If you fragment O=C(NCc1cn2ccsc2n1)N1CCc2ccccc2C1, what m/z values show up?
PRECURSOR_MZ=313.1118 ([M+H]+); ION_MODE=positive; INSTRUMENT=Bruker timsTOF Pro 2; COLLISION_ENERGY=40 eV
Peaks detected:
(111.0020, 5.5); (115.0547, 2.1) "C9H7+"; (117.0706, 2.1) "C9H9+"; (134.0971, 9.2) "C9H12N+"; (137.0175, 100.0) "C6H5N2S+";
(142.0662, 11.0) "C10H8N+"; (160.0766, 5.5) "C10H10NO+"; (180.0236, 4.3) "C7H6N3OS+"
